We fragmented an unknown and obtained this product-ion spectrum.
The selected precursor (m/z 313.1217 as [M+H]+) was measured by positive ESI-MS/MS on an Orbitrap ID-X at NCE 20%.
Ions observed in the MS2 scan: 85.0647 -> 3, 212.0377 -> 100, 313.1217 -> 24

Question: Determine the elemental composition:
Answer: C14H20N2O4S
Question: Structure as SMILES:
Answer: Cc1cc(S(N)(=O)=O)cc(C(=O)NCC2CCCO2)c1C
